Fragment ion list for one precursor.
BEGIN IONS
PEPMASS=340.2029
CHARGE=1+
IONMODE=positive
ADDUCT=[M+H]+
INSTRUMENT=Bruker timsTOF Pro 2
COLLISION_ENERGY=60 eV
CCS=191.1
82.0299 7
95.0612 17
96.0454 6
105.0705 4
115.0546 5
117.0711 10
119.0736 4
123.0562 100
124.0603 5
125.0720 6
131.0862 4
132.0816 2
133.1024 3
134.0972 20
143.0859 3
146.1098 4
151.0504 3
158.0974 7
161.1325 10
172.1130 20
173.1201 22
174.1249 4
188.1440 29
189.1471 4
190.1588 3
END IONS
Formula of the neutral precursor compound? C20H25N3O2. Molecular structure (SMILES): CC(C)(C)c1ccc2c(c1)CN(C(=O)c1nc(C)c(C)[nH]c1=O)CC2.
